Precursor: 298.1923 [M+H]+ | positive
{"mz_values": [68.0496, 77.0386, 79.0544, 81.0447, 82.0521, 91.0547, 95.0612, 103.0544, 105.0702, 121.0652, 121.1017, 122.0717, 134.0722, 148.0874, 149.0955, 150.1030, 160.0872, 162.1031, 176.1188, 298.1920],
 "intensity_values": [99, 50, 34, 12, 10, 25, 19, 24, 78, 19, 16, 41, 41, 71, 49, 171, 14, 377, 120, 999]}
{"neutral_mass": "297.1841", "candidate_formulas": "C15H24FN3O2 (-0.8 ppm), C16H28NO2P (-2.5 ppm), C18H23N3O (+3.1 ppm), C13H23F4N3 (+7.4 ppm), C15H27N3OS (-8.3 ppm); 14 CHNOPSFCl formulas within 10 ppm", "formula": "C18H23N3O", "diagnostic_ions": "77.0386 = phenyl", "rdbe": "9", "groups": "benzene ring", "smiles": "Cc1ccc(C)c(OCCn2nc(C3CC3)nc2C2CC2)c1", "instrument": "Bruker timsTOF Pro 2", "collision_energy": "20/40/60 eV combined", "ccs": "174.5"}
